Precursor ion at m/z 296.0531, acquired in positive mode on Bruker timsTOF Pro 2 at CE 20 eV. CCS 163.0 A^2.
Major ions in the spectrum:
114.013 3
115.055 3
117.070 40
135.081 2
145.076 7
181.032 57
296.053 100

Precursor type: [M+H]+
Possible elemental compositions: C12H13N3O2S2 (+3.1 ppm), C16H9NO5 (-7.6 ppm), C20H6FNO (+8.4 ppm); 57 CHNOPSFCl formulas within 10 ppm
Candidate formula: C12H13N3O2S2
Which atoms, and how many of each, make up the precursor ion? C12H14N3O2S2+
Which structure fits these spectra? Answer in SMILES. CN(c1nncs1)S(=O)(=O)c1ccc2c(c1)CCC2
